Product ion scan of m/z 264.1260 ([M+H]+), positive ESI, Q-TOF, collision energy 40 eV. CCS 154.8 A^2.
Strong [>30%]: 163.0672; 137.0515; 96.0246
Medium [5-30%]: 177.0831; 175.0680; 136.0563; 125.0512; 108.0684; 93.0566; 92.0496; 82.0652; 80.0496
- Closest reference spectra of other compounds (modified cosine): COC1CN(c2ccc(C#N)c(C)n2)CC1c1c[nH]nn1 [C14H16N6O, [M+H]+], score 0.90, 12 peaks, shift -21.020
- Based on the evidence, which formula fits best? C12H14FN5O
- Identify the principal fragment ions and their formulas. 163.0672 C9H8FN2+; 137.0515 C7H6FN2+; 125.0512 C6H6FN2+; 96.0246 C5H3FN+; 80.0496 C5H6N+
- Please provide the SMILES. COC1CN(c2ncccc2F)CC1c1c[nH]nn1
